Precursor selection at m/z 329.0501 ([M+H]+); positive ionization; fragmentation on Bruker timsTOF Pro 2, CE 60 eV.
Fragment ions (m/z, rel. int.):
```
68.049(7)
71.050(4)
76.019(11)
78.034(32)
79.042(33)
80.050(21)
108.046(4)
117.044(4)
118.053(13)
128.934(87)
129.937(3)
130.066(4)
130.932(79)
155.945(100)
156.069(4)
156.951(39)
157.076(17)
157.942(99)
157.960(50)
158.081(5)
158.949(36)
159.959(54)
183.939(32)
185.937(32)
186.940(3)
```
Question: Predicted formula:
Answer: C13H17BrN2O3
Question: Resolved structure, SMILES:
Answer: COCC1CC(OC)CN1C(=O)c1ccncc1Br
